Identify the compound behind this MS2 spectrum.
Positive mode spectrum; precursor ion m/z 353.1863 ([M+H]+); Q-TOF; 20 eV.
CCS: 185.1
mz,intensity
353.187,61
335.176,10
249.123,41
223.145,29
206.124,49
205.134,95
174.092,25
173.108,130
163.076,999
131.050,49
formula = C21H24N2O3
smiles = COc1c(C)cc(C(=O)N2CCNC(=O)CC2c2ccccc2)cc1C
name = 1-(4-methoxy-3,5-dimethylbenzoyl)-7-phenyl-1,4-diazepan-5-one
